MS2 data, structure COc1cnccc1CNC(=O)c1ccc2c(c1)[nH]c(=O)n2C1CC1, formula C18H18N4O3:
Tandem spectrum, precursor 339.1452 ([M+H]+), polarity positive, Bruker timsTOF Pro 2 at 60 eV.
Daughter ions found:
(80.0503;9)[C5H6N+] (103.0550;18) (105.0462;19)[C6H5N2+] (110.0609;17)[C6H8NO+] (117.0524;14) (118.0660;21) (122.0607;11)[C7H8NO+] (123.0565;36)[C6H7N2O+] (128.0506;15) (130.0596;90) (131.0700;27) (132.0329;15)[C7H4N2O+] (133.0408;45)[C7H5N2O+] (145.0772;27)[C9H9N2+] (158.0484;22)[C9H6N2O+] (161.0358;56)[C8H5N2O2+] (171.0564;16)[C10H7N2O+] (172.0633;8)[C10H8N2O+] (173.0721;100)[C10H9N2O+] (201.0672;77)[C11H9N2O2+]
CCS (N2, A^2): 192.6
